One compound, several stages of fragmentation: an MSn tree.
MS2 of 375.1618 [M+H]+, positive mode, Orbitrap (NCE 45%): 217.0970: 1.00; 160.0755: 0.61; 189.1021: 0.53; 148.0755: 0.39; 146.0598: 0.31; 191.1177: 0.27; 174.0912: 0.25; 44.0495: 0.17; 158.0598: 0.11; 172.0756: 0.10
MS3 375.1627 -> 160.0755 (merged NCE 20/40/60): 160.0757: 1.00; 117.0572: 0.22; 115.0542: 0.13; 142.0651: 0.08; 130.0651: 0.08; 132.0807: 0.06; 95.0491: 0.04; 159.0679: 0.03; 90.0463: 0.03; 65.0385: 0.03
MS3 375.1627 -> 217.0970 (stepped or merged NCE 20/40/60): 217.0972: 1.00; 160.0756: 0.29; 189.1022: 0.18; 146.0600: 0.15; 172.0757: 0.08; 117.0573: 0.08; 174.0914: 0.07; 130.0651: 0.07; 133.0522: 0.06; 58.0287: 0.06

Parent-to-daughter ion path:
C19H21F2N4O2+ -(C9H11F2N3O)-> C10H10NO+
C19H21F2N4O2+ -(C7H8F2N2)-> C12H13N2O2+
{"formula": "C19H20F2N4O2", "smiles": "CC(NC(=O)N1CC2CC(C1)c1cccc(=O)n1C2)c1c(F)cncc1F"}
